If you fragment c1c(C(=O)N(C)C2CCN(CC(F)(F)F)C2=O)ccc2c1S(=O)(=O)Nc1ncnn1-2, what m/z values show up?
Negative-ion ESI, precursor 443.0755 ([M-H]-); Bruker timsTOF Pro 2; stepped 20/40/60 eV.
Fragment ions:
mz:147.9863 | height:2
mz:156.0441 | height:27
mz:212.0575 | height:7 | annotation:C10H6N5O-
mz:214.0734 | height:11 | annotation:C10H8N5O-
mz:304.0896 | height:2
mz:355.1013 | height:6
mz:359.1066 | height:7 | annotation:C16H13F2N6O2-
mz:379.1127 | height:24 | annotation:C16H14F3N6O2-
mz:443.0762 | height:100 | annotation:C16H14F3N6O4S-
Ion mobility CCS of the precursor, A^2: 196.0
